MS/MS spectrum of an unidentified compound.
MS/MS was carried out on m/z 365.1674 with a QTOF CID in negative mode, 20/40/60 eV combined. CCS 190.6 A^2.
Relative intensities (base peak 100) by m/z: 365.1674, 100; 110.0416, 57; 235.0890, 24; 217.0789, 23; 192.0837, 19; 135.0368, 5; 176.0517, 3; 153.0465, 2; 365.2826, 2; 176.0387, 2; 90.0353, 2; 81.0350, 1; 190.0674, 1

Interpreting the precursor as [M-H]- gives M = 365.1674 + 1.0073, i.e. 366.1747 Da.
Accurate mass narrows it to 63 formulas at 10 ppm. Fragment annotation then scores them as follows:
C22H23FN2O2 +0.9 ppm, 100%
C19H24F2N2O3 -2.2 ppm, 97%
C17H24ClFN6 +3.2 ppm, 84%
In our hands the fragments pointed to C22H23FN2O2: +0.9 ppm, RDBE 12.
Annotated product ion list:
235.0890 C12H12FN2O2-, loss of C10H10
217.0789 C12H10FN2O-, loss of C10H12O
192.0837 C11H11FNO-, loss of C11H11NO
135.0368 C7H4FN2-, loss of C15H18O2
110.0416 C6H5FN-, loss of C16H17NO2
Give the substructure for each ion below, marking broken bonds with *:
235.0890 *NC(=O)c1cc(F)ccc1NC(=O)C1CC1C
192.0837 *c1cc(F)ccc1NC(=O)C1CC1C
110.0416 *Nc1ccc(F)cc1*
Conclusion: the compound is CC1CC1C(=O)Nc1ccc(F)cc1C(=O)NC1CCc2ccccc2C1, formula C22H23FN2O2.
